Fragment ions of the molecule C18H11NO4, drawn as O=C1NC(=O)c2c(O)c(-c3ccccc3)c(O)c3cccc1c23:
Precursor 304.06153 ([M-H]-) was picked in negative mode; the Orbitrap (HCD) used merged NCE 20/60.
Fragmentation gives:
mz <- c(304.06000, 214.06465, 216.08016, 260.06984, 242.05942, 41.99794, 117.03366, 258.05409, 230.05937)
intensity <- c(100, 23, 18, 16, 13, 11, 8, 2, 2)
